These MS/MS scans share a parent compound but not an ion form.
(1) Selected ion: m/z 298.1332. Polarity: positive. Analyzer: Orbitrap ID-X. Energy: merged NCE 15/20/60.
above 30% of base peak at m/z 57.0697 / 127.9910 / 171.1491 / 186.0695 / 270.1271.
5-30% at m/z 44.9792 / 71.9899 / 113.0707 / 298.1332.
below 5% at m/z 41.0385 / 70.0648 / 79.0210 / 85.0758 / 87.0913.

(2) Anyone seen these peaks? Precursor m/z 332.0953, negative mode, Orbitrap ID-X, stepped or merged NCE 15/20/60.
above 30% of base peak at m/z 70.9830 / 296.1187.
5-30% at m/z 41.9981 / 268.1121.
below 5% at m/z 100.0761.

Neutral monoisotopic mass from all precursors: 297.1259 from 298.1332 as [M+H]+; 297.1259 from 332.0953 as [M+Cl]-.
Formula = C12H19N5O2S
Fragments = from the [M+H]+ precursor, 171.1491 C9H19N2O+; 127.9910 C3H2N3OS+; 113.0707 C5H9N2O+; 70.0648 C4H8N+; 57.0697 C4H9+
Smiles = n1cc(NC(=O)N2CCN(C(=O)C(C)(C)C)CC2)sn1
